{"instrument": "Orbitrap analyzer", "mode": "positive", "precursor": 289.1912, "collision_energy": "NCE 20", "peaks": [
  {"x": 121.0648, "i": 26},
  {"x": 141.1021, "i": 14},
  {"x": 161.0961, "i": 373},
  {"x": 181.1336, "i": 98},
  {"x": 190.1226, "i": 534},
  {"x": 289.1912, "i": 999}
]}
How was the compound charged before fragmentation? [M+H]+
Monoisotopic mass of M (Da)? 288.1838
Which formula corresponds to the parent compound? C17H24N2O2
What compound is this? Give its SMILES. C(NC(=O)CN1CCCC1c1ccccc1OC)C1CC1
